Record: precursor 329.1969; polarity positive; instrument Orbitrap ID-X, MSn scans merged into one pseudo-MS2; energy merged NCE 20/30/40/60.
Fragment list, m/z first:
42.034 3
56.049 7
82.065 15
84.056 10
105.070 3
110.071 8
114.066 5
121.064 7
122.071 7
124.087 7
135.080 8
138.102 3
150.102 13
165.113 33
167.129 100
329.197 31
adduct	[M+H]+
candidate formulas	C18H24N4O2 (-0.9 ppm), C15H30F2O3S (+3.8 ppm), C12H30Cl2N6 (-3.9 ppm); 16 CHNOPSFCl formulas within 5 ppm
formula	C18H24N4O2
precursor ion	C18H25N4O2+
smiles	COc1cccc(CCC(=O)N2CCC(c3n[nH]c(C)n3)CC2)c1
name	3-(3-METHOXYPHENYL)-1-[4-(5-METHYL-4H-1,2,4-TRIAZOL-3-YL)PIPERIDIN-1-YL]PROPAN-1-ONE
